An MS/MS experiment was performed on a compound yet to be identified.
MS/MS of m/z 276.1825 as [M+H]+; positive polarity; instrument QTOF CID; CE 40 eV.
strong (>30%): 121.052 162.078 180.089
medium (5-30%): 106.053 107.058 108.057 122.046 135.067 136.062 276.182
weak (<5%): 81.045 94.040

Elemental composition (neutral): C14H21N5O. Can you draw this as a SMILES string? CC1CCCCC1OCCNc1ccc2nncn2n1. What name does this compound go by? N-{2-[(2-methylcyclohexyl)oxy]ethyl}-[1,2,4]triazolo[4,3-b]pyridazin-6-amine.
